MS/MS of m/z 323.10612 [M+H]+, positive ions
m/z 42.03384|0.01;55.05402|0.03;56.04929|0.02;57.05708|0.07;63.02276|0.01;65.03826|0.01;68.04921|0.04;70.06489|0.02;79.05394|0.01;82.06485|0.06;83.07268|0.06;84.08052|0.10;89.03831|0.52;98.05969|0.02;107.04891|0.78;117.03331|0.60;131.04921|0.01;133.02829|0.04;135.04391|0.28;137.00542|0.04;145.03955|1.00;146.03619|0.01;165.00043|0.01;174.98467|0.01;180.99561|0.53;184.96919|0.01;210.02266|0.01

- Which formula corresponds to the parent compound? C15H18N2O4S
- Assigned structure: CNC(=O)C1CCCN(S(=O)(=O)c2cccc3ccoc23)C1
- Instrument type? Orbitrap ID-X
- Collision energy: NCE 60
